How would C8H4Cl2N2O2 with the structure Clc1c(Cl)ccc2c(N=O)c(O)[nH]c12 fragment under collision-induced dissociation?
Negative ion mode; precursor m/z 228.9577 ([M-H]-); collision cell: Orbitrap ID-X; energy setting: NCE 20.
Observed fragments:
strong (>30%): 228.9567 [C8H3Cl2N2O2-]
medium (5-30%): 148.9907 [C7H2ClN2-] 184.9671 [C7H3Cl2N2-] 210.9464 [C8HCl2N2O-]
weak (<5%): 192.9803 [C8H2ClN2O2-]
